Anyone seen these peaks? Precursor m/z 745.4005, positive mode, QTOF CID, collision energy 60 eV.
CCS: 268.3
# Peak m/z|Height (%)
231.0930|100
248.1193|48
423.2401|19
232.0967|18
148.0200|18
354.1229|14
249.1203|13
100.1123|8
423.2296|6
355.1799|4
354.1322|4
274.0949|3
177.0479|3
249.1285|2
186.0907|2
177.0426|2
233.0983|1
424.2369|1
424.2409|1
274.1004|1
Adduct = [2M+H]+
Formula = C20H25FN4O2
Fragments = 248.1193 C13H15FN3O+; 231.0930 C13H12FN2O+; 100.1123 C6H14N+
Smiles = N#Cc1cc(C(=O)N2CCC(NC(=O)NC3CCCCC3)CC2)ccc1F
Name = 3-[1-(3-cyano-4-fluorobenzoyl)piperidin-4-yl]-1-cyclohexylurea
